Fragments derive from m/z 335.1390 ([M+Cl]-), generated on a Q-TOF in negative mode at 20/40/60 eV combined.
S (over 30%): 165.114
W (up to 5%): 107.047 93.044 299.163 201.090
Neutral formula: C15H20N6O
Compound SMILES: Cc1ccncc1NC(=O)N1CCN(C)C(c2ncc[nH]2)C1
